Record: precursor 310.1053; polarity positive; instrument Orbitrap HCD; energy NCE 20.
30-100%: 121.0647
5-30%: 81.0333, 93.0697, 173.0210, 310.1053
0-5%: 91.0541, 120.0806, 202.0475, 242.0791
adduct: [M+H-H2O]+
neutral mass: 327.1082
candidate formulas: C11H22FN3O3S2 (-0.2 ppm), C16H16F3NO3 (+1.1 ppm), C10H18FN3O8 (+2.4 ppm), C13H23ClFNO3S (+4.5 ppm), C19H15F2NO2 (+4.6 ppm); 29 CHNOPSFCl formulas within 5 ppm
formula: C16H16F3NO3
fragments: 242.0791 C12H11F3NO+, 173.0210 C8H4F3O+, 121.0647 C8H9O+, 93.0697 C7H9+, 81.0333 C5H5O+
rdbe: 8
smiles: CC(O)(CNC(=O)c1ccccc1C(F)(F)F)Cc1ccco1
